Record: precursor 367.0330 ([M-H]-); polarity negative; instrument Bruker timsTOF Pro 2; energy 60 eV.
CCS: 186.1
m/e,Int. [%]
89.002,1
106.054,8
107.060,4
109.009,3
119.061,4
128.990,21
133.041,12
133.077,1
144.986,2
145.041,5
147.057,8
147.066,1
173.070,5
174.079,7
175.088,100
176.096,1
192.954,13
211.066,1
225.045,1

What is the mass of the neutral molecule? 368.0398
Formula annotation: C16H14ClFN2O3S
Annotated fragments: 192.954 C6H3ClFO2S-; 173.070 C10H9N2O-; 145.041 C8H5N2O-; 133.041 C7H5N2O-; 119.061 C7H7N2-; 107.060 C6H7N2-; 106.054 C6H6N2-
Total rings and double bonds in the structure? 10
Structural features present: lactam; aniline nitrogen; sulfonamide; benzene ring; aryl fluoride; aryl chloride
Suggested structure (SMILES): O=C1CCCN1c1ccc(NS(=O)(=O)c2ccc(F)c(Cl)c2)cc1
Name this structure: 3-chloro-4-fluoro-N-[4-(2-oxopyrrolidin-1-yl)phenyl]benzene-1-sulfonamide
